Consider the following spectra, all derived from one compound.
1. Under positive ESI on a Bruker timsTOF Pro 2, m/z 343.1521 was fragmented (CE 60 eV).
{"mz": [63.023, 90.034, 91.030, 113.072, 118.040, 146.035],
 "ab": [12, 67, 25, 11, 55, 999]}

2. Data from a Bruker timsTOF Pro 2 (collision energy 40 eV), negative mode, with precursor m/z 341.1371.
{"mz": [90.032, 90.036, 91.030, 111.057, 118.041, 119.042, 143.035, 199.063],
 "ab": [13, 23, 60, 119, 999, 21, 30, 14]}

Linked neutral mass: 342.1448 from 343.1521 as [M+H]+, 342.1444 from 341.1371 as [M-H]-
Question: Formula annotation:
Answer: C16H18N6O3
Question: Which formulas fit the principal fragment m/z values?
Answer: from the [M+H]+ precursor, 146.035 C7H4N3O+, 118.040 C6H4N3+
Question: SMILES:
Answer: c1ccc2c(C(=O)NC3COCC3Oc3cnn(CC)c3)cnn2n1
